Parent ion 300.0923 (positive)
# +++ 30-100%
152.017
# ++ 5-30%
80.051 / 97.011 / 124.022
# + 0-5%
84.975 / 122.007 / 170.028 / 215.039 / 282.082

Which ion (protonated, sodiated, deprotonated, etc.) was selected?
[M+H]+
Possible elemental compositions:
C9H17NO10 (-0.7 ppm), C14H13N5OS (+3.2 ppm), C10H16ClF6N (-8.4 ppm); 39 CHNOPSFCl formulas within 10 ppm
What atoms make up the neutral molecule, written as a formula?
C14H13N5OS
IHD?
11
Which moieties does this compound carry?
amide, nitrile, pyrazole, thiazole
Molecular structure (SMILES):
N#Cc1c(C2CC2)n[nH]c1NC(=O)c1csc(C2CC2)n1
Instrument:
Bruker timsTOF Pro 2
Collision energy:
40 eV
CCS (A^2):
173.1
